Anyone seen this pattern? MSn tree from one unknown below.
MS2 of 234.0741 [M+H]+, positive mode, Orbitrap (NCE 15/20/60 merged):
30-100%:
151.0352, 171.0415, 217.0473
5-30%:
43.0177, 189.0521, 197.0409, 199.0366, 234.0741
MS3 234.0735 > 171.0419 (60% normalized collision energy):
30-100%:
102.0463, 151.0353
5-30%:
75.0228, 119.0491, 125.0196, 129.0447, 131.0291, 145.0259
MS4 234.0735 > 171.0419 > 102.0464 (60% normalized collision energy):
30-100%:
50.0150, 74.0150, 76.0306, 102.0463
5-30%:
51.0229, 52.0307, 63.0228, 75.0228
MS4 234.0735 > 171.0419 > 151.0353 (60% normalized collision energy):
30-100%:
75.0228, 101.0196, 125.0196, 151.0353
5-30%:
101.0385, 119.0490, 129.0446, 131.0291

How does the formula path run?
C10H11F3NO2+ -(CH5NO2)-> C9H6F3+ -(CF3)-> C8H6+
C10H11F3NO2+ -(CH5NO2)-> C9H6F3+ -(FH)-> C9H5F2+
Formula: C10H10F3NO2
Smiles: CC(N)(C(=O)O)c1cccc(C(F)(F)F)c1
